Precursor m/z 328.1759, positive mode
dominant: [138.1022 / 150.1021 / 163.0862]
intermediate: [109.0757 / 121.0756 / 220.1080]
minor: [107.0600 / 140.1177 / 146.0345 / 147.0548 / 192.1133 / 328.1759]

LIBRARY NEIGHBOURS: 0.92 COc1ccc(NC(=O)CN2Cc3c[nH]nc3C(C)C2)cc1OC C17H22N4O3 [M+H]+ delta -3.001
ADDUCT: [M+H]+
CANDIDATE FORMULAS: C17H21N5O2 (-2.8 ppm), C10H26FN7S2 (+3.4 ppm), C11H26ClN5O4 (+3.9 ppm), C10H26N5O5P (+4.5 ppm); 15 CHNOPSFCl formulas within 5 ppm
FORMULA: C17H21N5O2
FRAGMENTS: 220.1080 C11H14N3O2+, 163.0862 C9H11N2O+, 150.1021 C8H12N3+, 138.1022 C7H12N3+, 121.0756 C7H9N2+, 109.0757 C6H9N2+
RDBE: 10
SMILES: CC(=O)Nc1cccc(NC(=O)CN2Cc3cn[nH]c3C(C)C2)c1
INSTRUMENT: Orbitrap ID-X
COLLISION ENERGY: NCE 30%
